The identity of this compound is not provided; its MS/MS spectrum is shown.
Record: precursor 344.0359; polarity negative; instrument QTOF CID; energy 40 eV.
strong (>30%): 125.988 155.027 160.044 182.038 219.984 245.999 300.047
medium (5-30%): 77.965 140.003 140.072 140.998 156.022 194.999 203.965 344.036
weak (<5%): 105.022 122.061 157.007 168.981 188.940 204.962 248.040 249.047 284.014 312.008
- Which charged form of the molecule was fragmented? [M-H]-
- MolecularFormula: C14H16ClNO5S
- Can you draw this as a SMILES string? COc1ccc(Cl)c(S(=O)(=O)N2C3CCC2C(C(=O)O)C3)c1
